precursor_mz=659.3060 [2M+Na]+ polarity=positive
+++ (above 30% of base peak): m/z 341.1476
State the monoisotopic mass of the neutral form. 318.1580. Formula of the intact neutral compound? C17H22N2O4. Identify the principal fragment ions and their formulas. 341.1476 C17H22N2NaO4+. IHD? 8. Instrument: Bruker timsTOF Pro 2. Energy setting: 60 eV. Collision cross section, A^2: 257.0.
